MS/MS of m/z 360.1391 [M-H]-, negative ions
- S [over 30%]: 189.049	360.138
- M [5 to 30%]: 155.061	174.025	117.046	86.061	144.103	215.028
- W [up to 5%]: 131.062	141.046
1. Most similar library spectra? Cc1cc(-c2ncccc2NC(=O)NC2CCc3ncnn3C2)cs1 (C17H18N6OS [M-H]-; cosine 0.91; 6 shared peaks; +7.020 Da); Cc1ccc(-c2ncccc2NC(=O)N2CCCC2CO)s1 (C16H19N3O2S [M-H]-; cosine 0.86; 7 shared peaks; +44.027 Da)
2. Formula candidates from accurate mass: C18H23N3O3S (+1.0 ppm), C13H26F3N3OS2 (-1.6 ppm), C11H17F6N7 (+3.9 ppm), C14H19N9OS (+8.4 ppm); 76 CHNOPSFCl formulas within 10 ppm
3. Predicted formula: C18H23N3O3S
4. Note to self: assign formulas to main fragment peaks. 215.028 C11H7N2OS-, 189.049 C10H9N2S-, 144.103 C7H14NO2-, 131.062 C8H7N2-, 86.061 C4H8NO-
5. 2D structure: Cc1cc(-c2ncccc2NC(=O)N(C)CC2(O)CCOCC2)cs1
6. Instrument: Bruker timsTOF Pro 2
7. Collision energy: stepped 20/40/60 eV
8. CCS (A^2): 190.5
